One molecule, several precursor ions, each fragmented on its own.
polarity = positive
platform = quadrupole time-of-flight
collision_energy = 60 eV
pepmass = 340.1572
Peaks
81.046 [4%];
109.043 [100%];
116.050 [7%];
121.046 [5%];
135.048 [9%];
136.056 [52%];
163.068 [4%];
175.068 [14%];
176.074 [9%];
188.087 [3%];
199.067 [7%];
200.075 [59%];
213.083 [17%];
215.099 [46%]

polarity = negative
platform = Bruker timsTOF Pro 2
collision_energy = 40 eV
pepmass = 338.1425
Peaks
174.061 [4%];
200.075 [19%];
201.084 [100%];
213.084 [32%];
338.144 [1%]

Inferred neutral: 339.1499 from 340.1572 as [M+H]+; 339.1498 from 338.1425 as [M-H]-
1. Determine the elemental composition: C18H18FN5O
2. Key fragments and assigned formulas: from the [M-H]- precursor, 213.084 C13H10FN2-; 201.084 C12H10FN2-; 200.075 C12H9FN2-; 174.061 C10H7FN2-
3. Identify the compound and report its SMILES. Cn1cnc(C(=O)N2CCCC2c2nc(-c3ccccc3F)c[nH]2)c1
